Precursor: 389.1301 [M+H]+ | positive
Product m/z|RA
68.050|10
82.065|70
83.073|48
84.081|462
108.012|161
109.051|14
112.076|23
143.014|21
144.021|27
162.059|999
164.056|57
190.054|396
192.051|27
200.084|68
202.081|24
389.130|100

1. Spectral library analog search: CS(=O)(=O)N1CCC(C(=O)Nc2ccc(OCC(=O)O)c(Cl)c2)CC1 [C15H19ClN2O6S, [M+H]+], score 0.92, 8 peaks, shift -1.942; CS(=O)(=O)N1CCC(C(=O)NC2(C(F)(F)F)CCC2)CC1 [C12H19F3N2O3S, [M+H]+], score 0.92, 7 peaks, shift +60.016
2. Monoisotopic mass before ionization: 388.1224
3. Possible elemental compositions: C14H28O8S2 (+0.7 ppm), C17H25ClN2O4S (+1.2 ppm), C15H30ClO5PS (-3.1 ppm), C12H22F6N2O3S (-7.0 ppm); 151 CHNOPSFCl formulas within 10 ppm
4. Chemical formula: C17H25ClN2O4S
5. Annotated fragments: 200.084 C10H15ClNO+; 190.054 C7H12NO3S+; 162.059 C6H12NO2S+; 108.012 C2H6NO2S+; 84.081 C5H10N+; 83.073 C5H9N+; 82.065 C5H8N+
6. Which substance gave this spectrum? N-[3-chloro-4-(2-methylpropoxy)phenyl]-1-methanesulfonylpiperidine-4-carboxamide
7. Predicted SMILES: CC(C)COc1ccc(NC(=O)C2CCN(S(C)(=O)=O)CC2)cc1Cl
8. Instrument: Bruker timsTOF Pro 2
9. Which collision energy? 20/40/60 eV combined
10. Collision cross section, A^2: 196.5
